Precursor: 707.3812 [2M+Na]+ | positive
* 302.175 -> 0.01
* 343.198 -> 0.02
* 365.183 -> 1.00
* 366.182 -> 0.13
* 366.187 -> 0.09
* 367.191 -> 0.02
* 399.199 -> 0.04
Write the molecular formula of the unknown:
C20H26N2O3
Functional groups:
amide; benzene ring; morpholine
Structure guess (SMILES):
Cc1noc(C)c1C(C)CC(=O)N1CC(C)OCC1c1ccccc1
Which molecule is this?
3-(3,5-dimethyl-1,2-oxazol-4-yl)-1-(2-methyl-5-phenylmorpholin-4-yl)butan-1-one
Instrument:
Bruker timsTOF Pro 2
CE:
stepped 20/40 eV
